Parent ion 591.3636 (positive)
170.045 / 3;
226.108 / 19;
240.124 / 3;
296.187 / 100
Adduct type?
[2M+H]+
Which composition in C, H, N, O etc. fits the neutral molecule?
C16H25NO4
Assigned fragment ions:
296.187 C16H26NO4+, 226.108 C11H16NO4+
Total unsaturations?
5
Structure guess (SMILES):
Cc1cc(C(=O)N(CC(C)C)CC(C)(C)C)oc1C(=O)O
MS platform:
Bruker timsTOF Pro 2
Which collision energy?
40 eV
CCS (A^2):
242.4
